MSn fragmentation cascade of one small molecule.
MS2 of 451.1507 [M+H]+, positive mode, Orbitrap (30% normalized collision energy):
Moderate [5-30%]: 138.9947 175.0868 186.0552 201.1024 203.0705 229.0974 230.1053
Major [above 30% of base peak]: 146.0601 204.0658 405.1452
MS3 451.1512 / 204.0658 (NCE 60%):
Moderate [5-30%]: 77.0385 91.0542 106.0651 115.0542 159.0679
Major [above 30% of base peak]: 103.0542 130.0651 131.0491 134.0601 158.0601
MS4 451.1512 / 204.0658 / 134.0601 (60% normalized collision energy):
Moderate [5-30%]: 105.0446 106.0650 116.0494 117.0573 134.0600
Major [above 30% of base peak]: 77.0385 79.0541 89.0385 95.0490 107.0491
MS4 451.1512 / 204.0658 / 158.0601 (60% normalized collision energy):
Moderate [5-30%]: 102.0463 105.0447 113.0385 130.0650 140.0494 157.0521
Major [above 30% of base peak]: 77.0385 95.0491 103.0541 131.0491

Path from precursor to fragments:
C24H23N2O7+, minus C13H13NO4 gives C11H10NO3+, minus C3H2O2 gives C8H8NO+
C24H23N2O7+, minus C13H13NO4 gives C11H10NO3+, minus CH2O2 gives C10H8NO+
formula	C24H22N2O7
smiles	Cc1cc(=O)oc2cc(OC(C)C(=O)NC(Cc3c[nH]c4ccc(O)cc34)C(=O)O)ccc12
